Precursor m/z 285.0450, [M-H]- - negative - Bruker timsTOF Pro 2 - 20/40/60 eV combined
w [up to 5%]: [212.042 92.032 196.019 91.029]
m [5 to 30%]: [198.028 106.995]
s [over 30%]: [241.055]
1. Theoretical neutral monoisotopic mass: 286.0524
2. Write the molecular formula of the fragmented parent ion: C13H9N4O2S-
3. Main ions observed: 241.055 C12H9N4S-
4. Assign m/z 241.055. C12H9N4S-
5. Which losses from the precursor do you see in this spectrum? CO2 (carbon dioxide) to 241.055
6. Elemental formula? C13H10N4O2S
7. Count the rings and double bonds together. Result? 11
8. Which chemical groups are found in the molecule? carboxylic acid, benzene ring, thiazole
9. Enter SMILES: Cn1nncc1C=Cc1nc2ccc(C(=O)O)cc2s1
